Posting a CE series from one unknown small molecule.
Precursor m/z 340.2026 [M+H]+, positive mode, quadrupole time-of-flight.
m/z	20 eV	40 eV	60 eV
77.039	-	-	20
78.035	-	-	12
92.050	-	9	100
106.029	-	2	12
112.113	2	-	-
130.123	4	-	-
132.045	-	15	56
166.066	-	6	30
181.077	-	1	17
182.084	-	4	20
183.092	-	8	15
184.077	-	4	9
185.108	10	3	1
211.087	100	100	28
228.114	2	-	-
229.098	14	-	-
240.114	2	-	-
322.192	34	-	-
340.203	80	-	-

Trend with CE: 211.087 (C13H11N2O+) dominant early, 92.050 (C6H6N+) dominant late.
What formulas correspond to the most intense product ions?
322.192 C20H24N3O+, 211.087 C13H11N2O+, 183.092 C12H11N2+, 182.084 C12H10N2+, 181.077 C12H9N2+, 166.066 C12H8N+, 132.045 C8H6NO+, 92.050 C6H6N+
Which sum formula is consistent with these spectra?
C20H25N3O2
SMILES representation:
O=C(NCC1CCCCC1O)c1ccccc1NCc1cccnc1
